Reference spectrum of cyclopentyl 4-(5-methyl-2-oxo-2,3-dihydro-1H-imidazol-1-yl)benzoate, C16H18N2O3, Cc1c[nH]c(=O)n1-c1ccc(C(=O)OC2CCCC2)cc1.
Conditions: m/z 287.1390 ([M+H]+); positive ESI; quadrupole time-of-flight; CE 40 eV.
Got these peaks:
less abundant (5–30 %): [130.066 / 149.024 / 173.071 / 201.066]
abundant (> 30 %): [117.058 / 132.081 / 175.087 / 219.077]
CCS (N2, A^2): 177.5
